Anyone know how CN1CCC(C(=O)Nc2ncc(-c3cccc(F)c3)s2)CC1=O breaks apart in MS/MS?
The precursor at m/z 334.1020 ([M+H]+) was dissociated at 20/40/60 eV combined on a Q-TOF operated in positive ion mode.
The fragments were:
mass;relative abundance;Ion
84.0807;5;C5H10N+
94.0652;2;C6H8N+
112.0759;14;C6H10NO+
122.0606;4;C7H8NO+
140.0711;100;C7H10NO2+
195.0392;7;C9H8FN2S+
334.1019;24;C16H17FN3O2S+
